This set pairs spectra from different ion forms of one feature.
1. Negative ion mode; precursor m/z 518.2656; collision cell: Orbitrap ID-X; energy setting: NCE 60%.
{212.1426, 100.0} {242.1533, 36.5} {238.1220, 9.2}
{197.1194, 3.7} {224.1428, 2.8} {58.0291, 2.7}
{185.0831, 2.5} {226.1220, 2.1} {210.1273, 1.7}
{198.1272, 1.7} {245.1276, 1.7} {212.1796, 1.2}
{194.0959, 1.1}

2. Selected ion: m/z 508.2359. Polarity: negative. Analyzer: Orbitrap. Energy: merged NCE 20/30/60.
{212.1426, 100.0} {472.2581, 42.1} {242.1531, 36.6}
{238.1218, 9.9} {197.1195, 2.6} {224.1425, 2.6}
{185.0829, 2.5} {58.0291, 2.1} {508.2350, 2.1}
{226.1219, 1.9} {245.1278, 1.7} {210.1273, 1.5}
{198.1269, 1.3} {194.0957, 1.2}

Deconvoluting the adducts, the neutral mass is 473.2674 from 518.2656 as [M+HCOO]-; 473.2665 from 508.2359 as [M+Cl]-.
Q: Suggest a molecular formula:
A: C29H35N3O3
Q: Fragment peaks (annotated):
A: from the [M+Cl]- precursor, 472.2581 C29H34N3O3-; 242.1531 C16H20NO-; 212.1426 C15H18N-
Q: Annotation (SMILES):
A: CCc1cccc2c3c([nH]c12)C(CC)(CC(=O)NCC1CC(=O)N(Cc2ccccc2)C1)OCC3
